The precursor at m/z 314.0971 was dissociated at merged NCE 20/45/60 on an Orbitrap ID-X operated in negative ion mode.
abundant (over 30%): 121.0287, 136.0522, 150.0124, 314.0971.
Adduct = [M-H]-
Candidate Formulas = C16H17N3O2S (+0.7 ppm), C16H14F5N (-0.8 ppm), C12H20ClF2NO4 (-1.6 ppm), C10H23Cl2N5S (-2.4 ppm), C11H18ClN7S (+3.4 ppm); 24 CHNOPSFCl formulas within 5 ppm
Formula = C16H17N3O2S
Groups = methoxy, benzene ring, thiophene, pyrimidine
Name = N-[2-(3,4-dimethoxyphenyl)ethyl]thieno[2,3-d]pyrimidin-4-amine
Smiles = COc1ccc(CCNc2ncnc3sccc23)cc1OC
